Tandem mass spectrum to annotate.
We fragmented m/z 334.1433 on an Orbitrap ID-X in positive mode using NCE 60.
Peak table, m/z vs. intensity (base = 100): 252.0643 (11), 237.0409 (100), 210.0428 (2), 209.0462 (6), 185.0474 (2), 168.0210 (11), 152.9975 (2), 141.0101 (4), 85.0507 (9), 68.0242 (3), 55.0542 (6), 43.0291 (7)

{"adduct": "[M+H]+", "neutral_mass": "333.1356", "precursor_ion": "C16H21ClN5O+", "fragments": "252.0643 C10H11ClN5O+; 237.0409 C9H8ClN5O+; 209.0462 C11H5N4O+; 141.0101 C7H6ClO+; 55.0542 C4H7+", "formula": "C16H20ClN5O", "rdbe": "9", "groups": "methoxy, aniline nitrogen, benzene ring, aryl chloride", "smiles": "COc1ccc(Cl)cc1-c1nc(N)nc(NC2CCCCC2)n1"}
